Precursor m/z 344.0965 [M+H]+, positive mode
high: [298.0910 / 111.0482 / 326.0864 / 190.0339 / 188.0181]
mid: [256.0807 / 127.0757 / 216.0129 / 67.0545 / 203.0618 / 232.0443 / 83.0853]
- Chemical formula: C15H18FNO5S
- Structure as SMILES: CS(=O)(=O)c1ccc(F)c(NC(=O)CC2(C(=O)O)CCCC2)c1
- MS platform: Bruker timsTOF Pro 2
- CE: stepped 20/40/60 eV
- CCS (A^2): 182.5
